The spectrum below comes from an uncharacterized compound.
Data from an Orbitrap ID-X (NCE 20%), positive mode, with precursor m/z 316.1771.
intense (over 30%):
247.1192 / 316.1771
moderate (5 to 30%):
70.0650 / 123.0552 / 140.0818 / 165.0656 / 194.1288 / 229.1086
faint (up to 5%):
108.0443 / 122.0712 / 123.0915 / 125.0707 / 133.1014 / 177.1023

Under [M+H]+, neutral M equals 316.1771 - 1.0073 = 315.1698 Da.
Only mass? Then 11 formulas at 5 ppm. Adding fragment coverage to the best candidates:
C8H23ClFN9O 0.0 ppm, 89%
C16H21N5O2 +0.9 ppm, 100%
C16H29NOS2 +2.4 ppm, 82%
C13H25ClF3N3 +2.9 ppm, 80%
C11H22ClN9 +3.7 ppm, 92%
Anyone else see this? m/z 140.0818 fits C6H10N3O+ from C16H21N5O2 but nothing from C11H22ClN9.
Top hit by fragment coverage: C16H21N5O2 [+0.9 ppm, RDBE 9]
Proposed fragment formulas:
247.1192 C12H15N4O2+, loss of C4H7N
229.1086 C12H13N4O+, loss of C4H9NO
194.1288 C10H16N3O+, loss of C6H6N2O
165.0656 C8H9N2O2+, loss of C8H13N3
140.0818 C6H10N3O+, loss of C10H12N2O
123.0552 C6H7N2O+, loss of C10H15N3O
70.0650 C4H8N+, loss of C12H14N4O2; pyrrolinium (proline/pyrrolidine immonium)
Record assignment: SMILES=C1(Oc2cnccc2CNC(=O)Cn2cc(C)cn2)CCNC1; formula=C16H21N5O2
